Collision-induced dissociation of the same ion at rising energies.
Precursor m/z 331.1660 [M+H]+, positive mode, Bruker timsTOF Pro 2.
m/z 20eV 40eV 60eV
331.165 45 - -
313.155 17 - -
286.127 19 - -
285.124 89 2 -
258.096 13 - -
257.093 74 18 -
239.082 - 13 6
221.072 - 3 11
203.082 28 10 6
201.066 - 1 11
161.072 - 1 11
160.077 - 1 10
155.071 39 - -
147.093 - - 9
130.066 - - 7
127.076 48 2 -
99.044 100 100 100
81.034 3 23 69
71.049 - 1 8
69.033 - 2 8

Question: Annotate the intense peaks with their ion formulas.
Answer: 313.155 C18H21N2O3+, 285.124 C16H17N2O3+, 257.093 C14H13N2O3+, 239.082 C14H11N2O2+, 221.072 C14H9N2O+, 203.082 C11H11N2O2+, 201.066 C11H9N2O2+, 161.072 C9H9N2O+
Question: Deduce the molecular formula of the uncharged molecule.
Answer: C18H22N2O4
Question: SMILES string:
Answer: CCOC(=O)C1(C(=O)Nc2cccc(N3CCCC3=O)c2)CCC1
